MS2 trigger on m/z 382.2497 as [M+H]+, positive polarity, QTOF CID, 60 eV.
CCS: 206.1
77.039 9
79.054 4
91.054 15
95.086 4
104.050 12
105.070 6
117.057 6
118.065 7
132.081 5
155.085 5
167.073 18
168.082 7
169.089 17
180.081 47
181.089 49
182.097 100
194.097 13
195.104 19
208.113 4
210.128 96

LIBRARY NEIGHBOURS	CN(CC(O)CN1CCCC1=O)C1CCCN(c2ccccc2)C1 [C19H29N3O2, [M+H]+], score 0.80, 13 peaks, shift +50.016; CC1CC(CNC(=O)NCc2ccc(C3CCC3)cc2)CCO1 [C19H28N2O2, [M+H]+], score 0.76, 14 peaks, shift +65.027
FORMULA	C23H31N3O2
FRAGMENTS	210.128 C15H16N+, 195.104 C14H13N+, 182.097 C13H12N+, 181.089 C13H11N+, 180.081 C13H10N+
SMILES	CCN(c1ccccc1)c1ccc(CNC(=O)N2CC(C)C(C)(CO)C2)cc1
